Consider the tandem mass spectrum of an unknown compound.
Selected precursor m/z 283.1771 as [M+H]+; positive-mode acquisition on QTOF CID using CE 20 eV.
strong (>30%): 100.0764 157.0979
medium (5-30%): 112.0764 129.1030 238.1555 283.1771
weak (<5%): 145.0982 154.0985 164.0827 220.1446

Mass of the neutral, [M+H]+ basis: 283.1771 - 1.0073 = 282.1698 Da
Exam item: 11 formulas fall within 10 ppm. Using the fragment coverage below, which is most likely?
C10H23FN4O4 -1.8 ppm, 51%
C13H22N4O3 +2.2 ppm, 100%
C11H27N2O4P -3.6 ppm, 53%
C8H23ClN8O +5.3 ppm, 49%
C10H26N4O3S -9.7 ppm, 40%
Best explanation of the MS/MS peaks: C13H22N4O3 (+2.2 ppm, RDBE 5).
Main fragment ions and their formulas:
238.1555 C12H20N3O2+, loss of formamide (or NH3 + CO) (CH3NO)
157.0979 C7H13N2O2+, loss of C6H10N2O
129.1030 C6H13N2O+, loss of C7H10N2O2
112.0764 C6H10NO+, loss of C7H13N3O2
100.0764 C5H10NO+, loss of C8H13N3O2; methylene-morpholinium
Substructure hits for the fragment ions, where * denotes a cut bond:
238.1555 *C1C(C)OCCN1Cc1noc(C(C)(C)C)n1
157.0979 *CN1CCOC(C)C1C(N)=O
112.0764 *CN1CCOC(C)C1*
100.0764 *C1C(C)OCCN1*
The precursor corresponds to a C13H22N4O3 species with structure CC1OCCN(Cc2noc(C(C)(C)C)n2)C1C(N)=O.
Configuration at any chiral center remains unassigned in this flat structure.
